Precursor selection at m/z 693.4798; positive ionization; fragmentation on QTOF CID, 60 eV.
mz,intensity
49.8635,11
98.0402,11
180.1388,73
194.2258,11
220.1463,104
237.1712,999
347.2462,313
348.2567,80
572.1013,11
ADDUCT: [2M+H]+
FORMULA: C19H30N4O2
FRAGMENTS: 237.1712 C12H21N4O+, 220.1463 C12H18N3O+, 180.1388 C11H18NO+
NAME: N-(1-cyclohexanecarbonylpyrrolidin-3-yl)-3-(2-methylpropyl)-1H-pyrazole-5-carboxamide
SMILES: CC(C)Cc1cc(C(=O)NC2CCN(C(=O)C3CCCCC3)C2)[nH]n1
